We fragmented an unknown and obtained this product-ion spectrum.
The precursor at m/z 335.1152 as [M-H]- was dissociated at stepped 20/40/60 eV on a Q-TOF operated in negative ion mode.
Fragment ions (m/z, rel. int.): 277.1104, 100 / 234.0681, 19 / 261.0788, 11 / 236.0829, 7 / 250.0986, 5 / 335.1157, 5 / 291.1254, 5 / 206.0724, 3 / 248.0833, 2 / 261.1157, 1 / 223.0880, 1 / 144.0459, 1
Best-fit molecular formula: C18H16N4O3
Structure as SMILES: Cn1cc(-c2ccnc(C=Cc3cccc(OCC(=O)O)c3)n2)cn1
Known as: 2-(3-{2-[4-(1-methyl-1H-pyrazol-4-yl)pyrimidin-2-yl]ethenyl}phenoxy)acetic acid
